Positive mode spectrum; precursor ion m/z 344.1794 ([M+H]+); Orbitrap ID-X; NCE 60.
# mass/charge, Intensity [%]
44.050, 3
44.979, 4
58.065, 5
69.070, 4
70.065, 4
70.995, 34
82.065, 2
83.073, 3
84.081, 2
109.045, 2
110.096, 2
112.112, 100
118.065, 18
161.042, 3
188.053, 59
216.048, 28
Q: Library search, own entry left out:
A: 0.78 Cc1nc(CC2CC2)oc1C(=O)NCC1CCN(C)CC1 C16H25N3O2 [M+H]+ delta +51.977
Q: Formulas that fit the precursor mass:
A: C19H25N3OS (+0.8 ppm), C18H27ClFNO2 (+2.0 ppm), C17H27FNO3P (+2.5 ppm), C10H26ClN7O4 (-4.0 ppm); 21 CHNOPSFCl formulas within 5 ppm
Q: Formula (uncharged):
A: C19H25N3OS
Q: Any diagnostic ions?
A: 84.081 = tetrahydropyridinium (piperidine type)
Q: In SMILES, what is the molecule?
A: Cc1ccc(-c2nc(CC(=O)NCC3CCN(C)CC3)cs2)cc1
